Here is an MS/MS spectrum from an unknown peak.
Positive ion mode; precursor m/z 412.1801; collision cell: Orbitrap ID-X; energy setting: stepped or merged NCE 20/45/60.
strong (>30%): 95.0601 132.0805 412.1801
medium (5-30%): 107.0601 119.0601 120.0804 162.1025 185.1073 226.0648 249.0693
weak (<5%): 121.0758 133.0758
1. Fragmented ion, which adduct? [M+H]+
2. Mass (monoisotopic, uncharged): 411.1729
3. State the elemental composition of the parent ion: C21H26N5O2S+
4. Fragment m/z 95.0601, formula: C5H7N2+
5. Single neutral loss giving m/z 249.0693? C9H13N3
6. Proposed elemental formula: C21H25N5O2S
7. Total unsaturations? 12
8. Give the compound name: 1-{[3,5-DIMETHYL-1-(4-METHYLPHENYL)-1H-PYRAZOL-4-YL]SULFONYL}-4-(PYRIDIN-2-YL)PIPERAZINE
9. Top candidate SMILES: c1(C)ccc(-n2nc(C)c(S(=O)(=O)N3CCN(c4ccccn4)CC3)c2C)cc1
